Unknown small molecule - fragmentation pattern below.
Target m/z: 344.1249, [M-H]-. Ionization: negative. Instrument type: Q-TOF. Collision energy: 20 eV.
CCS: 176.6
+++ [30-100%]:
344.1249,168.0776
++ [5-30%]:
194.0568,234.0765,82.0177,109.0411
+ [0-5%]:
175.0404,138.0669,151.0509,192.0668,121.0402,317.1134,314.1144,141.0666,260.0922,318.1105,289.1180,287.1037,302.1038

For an [M-H]- ion, the uncharged species has mass 344.1249 + 1.0073 = 345.1322 Da.
Formula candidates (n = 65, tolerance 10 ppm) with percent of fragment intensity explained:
C17H19N3O5 -0.9 ppm, 100%
C12H20ClN7O3 +1.6 ppm, 100%
C11H20N7O4P +2.1 ppm, 100%
Candidate C17H19N3O5 preferred (-0.9 ppm, RDBE 10); candidates such as C12H20ClN7O3 achieve the same coverage only with more heteroatom kinds.
Formulas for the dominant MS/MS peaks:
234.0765 C12H12NO4-, loss of C5H6N2O
194.0568 C8H8N3O3-, loss of C9H10O2
168.0776 C7H10N3O2-, loss of C10H8O3
109.0411 C5H5N2O-, loss of C12H13NO4
82.0177 C3H2N2O-, loss of C14H16NO4
Explained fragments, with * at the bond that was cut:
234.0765 *OCC(*)NC(=O)Cc1ccc2c(c1)OCCO2
194.0568 *C(=O)NC1COCC1Oc1cn[nH]c1
168.0776 *NC1COCC1Oc1cn[nH]c1
109.0411 *CC(*)Oc1cn[nH]c1
Hence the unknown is O=C(Cc1ccc2c(c1)OCCO2)NC1COCC1Oc1cn[nH]c1, corresponding to C17H19N3O5.
